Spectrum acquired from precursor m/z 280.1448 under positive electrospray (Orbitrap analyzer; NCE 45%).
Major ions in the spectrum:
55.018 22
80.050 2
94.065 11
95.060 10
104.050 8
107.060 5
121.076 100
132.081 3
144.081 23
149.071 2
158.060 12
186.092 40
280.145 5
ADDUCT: [M+H]+
FORMULA: C17H17N3O
CLASS: Indoles and derivatives / N-alkylindoles
SMILES: Cn1cc(C(=O)C2CCc3nc[nH]c3C2)c2ccccc21
NAME: Ramosetron
